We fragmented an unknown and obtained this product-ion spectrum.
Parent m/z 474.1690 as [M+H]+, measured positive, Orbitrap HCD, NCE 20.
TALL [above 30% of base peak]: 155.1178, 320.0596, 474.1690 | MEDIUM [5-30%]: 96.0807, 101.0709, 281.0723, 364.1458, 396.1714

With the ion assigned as [M+H]+, the free molecule has mass 474.1690 - 1.0073 = 473.1617.
5 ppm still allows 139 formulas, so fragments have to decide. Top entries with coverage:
C25H24N5O3P +0.1 ppm, 100%
C26H24ClN5O2 -0.3 ppm, 100%
C15H23N9O9 -0.3 ppm, 100%
C24H20FN7O3 +1.2 ppm, 100%
C23H25ClFN5O3 -2.7 ppm, 100%
Explained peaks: C23H25ClFN5O3 ties C15H23N9O9. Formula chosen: C23H25ClFN5O3 (-2.7 ppm, RDBE 13).
Major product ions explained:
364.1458 C21H19FN3O2+, loss of C2H7ClN2O
320.0596 C15H12ClFN3O2+, loss of C8H14N2O
281.0723 C16H10FN2O2+, loss of C7H16ClN3O
155.1178 C8H15N2O+, loss of C15H11ClFN3O2
101.0709 C4H9N2O+, loss of C19H17ClFN3O2
96.0807 C6H10N+, loss of C17H16ClFN4O3
Which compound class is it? Organic acids and derivatives > Carboxylic acids and derivatives > Amino acids, peptides, and analogues
We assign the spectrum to Sapitinib, formula C23H25ClFN5O3, SMILES CNC(=O)CN1CCC(Oc2cc3c(Nc4cccc(Cl)c4F)ncnc3cc2OC)CC1.
